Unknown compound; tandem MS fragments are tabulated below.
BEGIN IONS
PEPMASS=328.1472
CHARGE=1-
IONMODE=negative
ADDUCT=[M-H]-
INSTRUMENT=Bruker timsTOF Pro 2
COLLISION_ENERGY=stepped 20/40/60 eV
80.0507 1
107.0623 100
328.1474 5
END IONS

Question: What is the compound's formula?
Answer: C18H20FN3O2
Question: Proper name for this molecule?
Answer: 3-{[(2R,3S)-2-(4-fluorophenyl)oxolan-3-yl]methyl}-1-(6-methylpyridin-3-yl)urea
Question: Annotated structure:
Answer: Cc1ccc(NC(=O)NCC2CCOC2c2ccc(F)cc2)cn1
